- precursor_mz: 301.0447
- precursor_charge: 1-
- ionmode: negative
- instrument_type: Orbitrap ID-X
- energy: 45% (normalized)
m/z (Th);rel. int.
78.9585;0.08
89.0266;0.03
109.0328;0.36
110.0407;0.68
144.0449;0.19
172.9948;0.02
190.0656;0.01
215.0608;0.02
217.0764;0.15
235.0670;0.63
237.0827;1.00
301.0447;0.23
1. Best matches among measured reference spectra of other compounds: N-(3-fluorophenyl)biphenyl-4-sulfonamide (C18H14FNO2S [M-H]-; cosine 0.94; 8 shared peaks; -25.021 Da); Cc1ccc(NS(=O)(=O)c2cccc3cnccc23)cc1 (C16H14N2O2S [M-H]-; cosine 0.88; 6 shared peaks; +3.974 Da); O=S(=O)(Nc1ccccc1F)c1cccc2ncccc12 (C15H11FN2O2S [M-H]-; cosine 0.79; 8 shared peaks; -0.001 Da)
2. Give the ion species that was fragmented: [M-H]-
3. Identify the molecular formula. C15H11FN2O2S
4. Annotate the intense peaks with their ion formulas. 110.0407 C6H5FN-
5. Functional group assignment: aniline nitrogen, sulfonamide, benzene ring, pyridine, aryl fluoride
6. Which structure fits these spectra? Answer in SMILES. O=S(=O)(Nc1cccc(F)c1)c1ccc2ncccc2c1
